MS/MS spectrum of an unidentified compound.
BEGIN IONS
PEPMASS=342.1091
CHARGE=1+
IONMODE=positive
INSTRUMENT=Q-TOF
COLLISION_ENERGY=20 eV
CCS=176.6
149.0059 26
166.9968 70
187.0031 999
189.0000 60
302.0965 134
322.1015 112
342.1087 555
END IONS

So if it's [M+H]+, the molecule itself is 342.1091 - 1.0073 = 341.1018 Da.
Accurate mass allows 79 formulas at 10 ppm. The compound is C15H17F2N3O2S (+2.5 ppm, 8 rings plus double bonds).
Subformula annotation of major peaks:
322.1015 C15H17FN3O2S+, loss of hydrogen fluoride (FH)
302.0965 C15H16N3O2S+, loss of F2H2
187.0031 C8H5F2OS+, loss of C7H13N3O
Substructures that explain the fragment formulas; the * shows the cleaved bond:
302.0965 *C(*)Sc1ccc(C(=O)N2CCC3C(C2)NC(=O)N3C)cc1
187.0031 *C(=O)c1ccc(SC(F)F)cc1
Answer: C15H17F2N3O2S, CN1C(=O)NC2CN(C(=O)c3ccc(SC(F)F)cc3)CCC21
